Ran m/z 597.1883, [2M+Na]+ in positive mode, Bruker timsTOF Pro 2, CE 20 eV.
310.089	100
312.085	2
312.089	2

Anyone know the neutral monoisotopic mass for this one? 287.0991. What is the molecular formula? C13H18FNO3S. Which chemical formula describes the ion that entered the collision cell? C26H36F2N2NaO6S2+.
